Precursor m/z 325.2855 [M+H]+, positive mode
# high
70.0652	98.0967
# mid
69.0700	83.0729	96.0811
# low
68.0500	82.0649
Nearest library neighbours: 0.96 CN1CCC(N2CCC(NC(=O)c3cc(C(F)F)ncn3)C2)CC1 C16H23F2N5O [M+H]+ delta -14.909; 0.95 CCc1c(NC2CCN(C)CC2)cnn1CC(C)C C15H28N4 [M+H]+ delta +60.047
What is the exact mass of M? 324.2777
Formula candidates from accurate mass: C19H36N2O2 (+1.7 ppm), C12H33FN8O (+6.4 ppm), C17H35F3N2 (+9.2 ppm), C14H34F2N6 (-9.5 ppm), C15H32N8 (+10.0 ppm)
Chemical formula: C19H36N2O2
Loss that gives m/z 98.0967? C13H25NO2
Identify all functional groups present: amide, alcohol, tertiary amine, piperidine
Candidate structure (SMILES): C(C)(C(=O)N(CC(O)CC(C)(C)C)C1CCN(C)CC1)C1CC1
Which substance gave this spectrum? 2-cyclopropyl-N-(2-hydroxy-4,4-dimethylpentyl)-N-(1-methylpiperidin-4-yl)propanamide
Which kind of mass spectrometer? Bruker timsTOF Pro 2
Energy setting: 60 eV
CCS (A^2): 184.8
